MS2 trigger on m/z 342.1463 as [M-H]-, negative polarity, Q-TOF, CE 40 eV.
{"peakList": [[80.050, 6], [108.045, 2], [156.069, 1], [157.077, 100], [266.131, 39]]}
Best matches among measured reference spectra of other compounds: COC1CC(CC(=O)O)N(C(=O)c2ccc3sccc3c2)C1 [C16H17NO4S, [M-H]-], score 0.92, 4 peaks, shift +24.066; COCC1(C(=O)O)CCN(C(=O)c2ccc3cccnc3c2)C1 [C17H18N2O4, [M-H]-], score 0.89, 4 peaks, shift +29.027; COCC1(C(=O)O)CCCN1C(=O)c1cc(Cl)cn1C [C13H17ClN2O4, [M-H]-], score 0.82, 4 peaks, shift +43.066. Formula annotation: C18H21N3O4. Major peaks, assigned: 266.131 C16H16N3O-, 157.077 C10H9N2-, 80.050 C5H6N-. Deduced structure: COCC1(C(=O)O)CCN(C(=O)c2ccc3nc(C)c(C)nc3c2)C1. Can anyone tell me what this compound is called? 1-(2,3-dimethylquinoxaline-6-carbonyl)-3-(methoxymethyl)pyrrolidine-3-carboxylic acid.
